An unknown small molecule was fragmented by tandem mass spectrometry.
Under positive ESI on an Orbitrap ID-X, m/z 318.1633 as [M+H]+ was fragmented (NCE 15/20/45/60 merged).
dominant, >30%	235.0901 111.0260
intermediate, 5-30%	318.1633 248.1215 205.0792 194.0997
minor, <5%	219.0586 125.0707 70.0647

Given [M+H]+, one obtains M = 318.1633 - 1.0073 = 317.1560 Da.
Candidates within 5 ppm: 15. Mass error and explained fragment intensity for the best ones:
C17H23N3OS -0.5 ppm, 100%
C11H22F3N3O4 -0.7 ppm, 33%
C16H25ClFNO2 +0.8 ppm, 33%
C14H24FN3O2S -4.1 ppm, 69%
C10H20FN9S +4.4 ppm, 81%
Flag: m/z 125.0707 has no C10H20FN9S-derived formula; C17H23N3OS gives C6H9N2O+.
Best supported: C17H23N3OS, mass error -0.5 ppm, RDBE 8.
Explained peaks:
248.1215 C13H18N3S+, loss of C4H6O
194.0997 C11H16NS+, loss of C6H8N2O
111.0260 C6H7S+, loss of C11H17N3O
70.0647 C4H8N+, loss of C13H16N2OS
Product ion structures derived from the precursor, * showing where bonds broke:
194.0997 *C1CCN(Cc2sccc2C)CC1
111.0260 *Cc1sccc1C
The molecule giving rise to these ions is CCc1cnc(OC2CCN(Cc3sccc3C)CC2)nc1 (C17H23N3OS).
